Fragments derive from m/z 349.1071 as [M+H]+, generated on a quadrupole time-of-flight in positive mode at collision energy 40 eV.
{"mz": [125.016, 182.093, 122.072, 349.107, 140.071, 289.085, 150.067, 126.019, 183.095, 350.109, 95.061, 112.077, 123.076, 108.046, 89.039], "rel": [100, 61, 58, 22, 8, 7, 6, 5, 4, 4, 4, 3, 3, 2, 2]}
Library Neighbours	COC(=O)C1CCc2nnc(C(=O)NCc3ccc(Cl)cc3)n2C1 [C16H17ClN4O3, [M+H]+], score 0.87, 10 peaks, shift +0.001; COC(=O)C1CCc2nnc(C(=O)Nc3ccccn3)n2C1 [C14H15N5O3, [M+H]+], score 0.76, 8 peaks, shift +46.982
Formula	C16H17ClN4O3
Fragments	289.085 C14H14ClN4O+, 125.016 C7H6Cl+, 122.072 C6H8N3+
Diagnostic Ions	125.016 = chlorobenzyl
Smiles	COC(=O)C1CCn2c(nnc2C(=O)NCc2ccc(Cl)cc2)C1
